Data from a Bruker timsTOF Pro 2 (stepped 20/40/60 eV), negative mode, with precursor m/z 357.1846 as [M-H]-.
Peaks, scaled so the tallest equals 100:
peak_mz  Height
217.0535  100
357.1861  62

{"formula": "C18H23FN6O", "groups": "tertiary amine, urea, benzene ring, pyrrolidine, aryl fluoride", "smiles": "CN1CCC2(CCN(C(=O)NCc3nc(-c4ccc(F)cc4)n[nH]3)C2)C1"}
